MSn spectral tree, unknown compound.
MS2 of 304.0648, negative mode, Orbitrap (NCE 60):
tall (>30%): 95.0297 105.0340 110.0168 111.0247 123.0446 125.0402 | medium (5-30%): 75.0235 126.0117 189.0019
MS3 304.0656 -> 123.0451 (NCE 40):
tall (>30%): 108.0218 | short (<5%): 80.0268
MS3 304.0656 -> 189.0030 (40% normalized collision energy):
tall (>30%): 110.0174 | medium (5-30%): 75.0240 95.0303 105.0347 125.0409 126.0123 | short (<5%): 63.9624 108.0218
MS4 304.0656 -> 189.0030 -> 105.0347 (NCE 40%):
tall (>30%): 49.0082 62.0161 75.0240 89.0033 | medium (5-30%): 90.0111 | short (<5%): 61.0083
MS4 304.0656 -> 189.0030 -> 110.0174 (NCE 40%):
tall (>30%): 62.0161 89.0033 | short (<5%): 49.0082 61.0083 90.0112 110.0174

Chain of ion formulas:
C12H15FNO5S- -(C5H9NO2)-> C7H6FO3S- -(FHO2S)-> C7H5O-
C12H15FNO5S- -(C5H9NO2)-> C7H6FO3S- -(CH3O2S)-> C6H3FO-
adduct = [M-H]-
formula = C12H16FNO5S
name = 2-(N-propyl-3-fluoro-4-methoxybenzenesulfonamido)acetic acid
smiles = CCCN(CC(=O)O)S(=O)(=O)c1ccc(OC)c(F)c1
